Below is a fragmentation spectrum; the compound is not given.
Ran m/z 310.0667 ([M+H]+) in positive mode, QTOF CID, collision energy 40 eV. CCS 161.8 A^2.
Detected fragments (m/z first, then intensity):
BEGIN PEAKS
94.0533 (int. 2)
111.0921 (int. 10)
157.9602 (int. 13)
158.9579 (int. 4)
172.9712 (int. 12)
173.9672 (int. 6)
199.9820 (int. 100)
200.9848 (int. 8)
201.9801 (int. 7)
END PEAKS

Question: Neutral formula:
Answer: C12H16BrN5
Question: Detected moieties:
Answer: imidazole; pyrimidine; aryl bromide
Question: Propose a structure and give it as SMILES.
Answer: C(Cn1ccnc1C(C)C)Nc1ncc(Br)cn1
